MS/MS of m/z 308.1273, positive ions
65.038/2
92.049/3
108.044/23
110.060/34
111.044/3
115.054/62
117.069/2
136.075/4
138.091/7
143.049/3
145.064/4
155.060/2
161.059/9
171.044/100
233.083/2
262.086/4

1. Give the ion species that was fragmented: [M+H]+
2. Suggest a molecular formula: C19H17NO3
3. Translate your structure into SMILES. CCOc1ccc(NC(=O)c2cc3ccccc3cc2O)cc1
4. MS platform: Orbitrap ID-X
5. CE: NCE 60
